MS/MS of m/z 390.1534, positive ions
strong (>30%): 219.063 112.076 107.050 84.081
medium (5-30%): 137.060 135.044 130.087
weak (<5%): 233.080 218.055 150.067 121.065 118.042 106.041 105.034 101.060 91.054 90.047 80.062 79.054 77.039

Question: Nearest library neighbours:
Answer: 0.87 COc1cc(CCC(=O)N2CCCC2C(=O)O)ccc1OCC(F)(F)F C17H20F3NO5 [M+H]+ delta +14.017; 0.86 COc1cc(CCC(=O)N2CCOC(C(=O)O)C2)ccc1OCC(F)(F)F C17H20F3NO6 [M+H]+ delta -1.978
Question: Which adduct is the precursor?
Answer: [M+H]+
Question: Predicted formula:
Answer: C18H22F3NO5
Question: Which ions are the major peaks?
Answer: 219.063 C10H10F3O2+, 137.060 C8H9O2+, 135.044 C8H7O2+, 130.087 C6H12NO2+, 112.076 C6H10NO+, 107.050 C7H7O+, 90.047 C7H6+, 84.081 C5H10N+
Question: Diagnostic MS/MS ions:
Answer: 107.050 = hydroxybenzyl, 91.054 = benzyl/tropylium, 84.081 = tetrahydropyridinium (piperidine type), 77.039 = phenyl
Question: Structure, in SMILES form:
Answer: COc1cc(CCC(=O)N2CCCC(C(=O)O)C2)ccc1OCC(F)(F)F
Question: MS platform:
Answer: Bruker timsTOF Pro 2
Question: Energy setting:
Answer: 60 eV
Question: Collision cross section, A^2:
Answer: 175.7
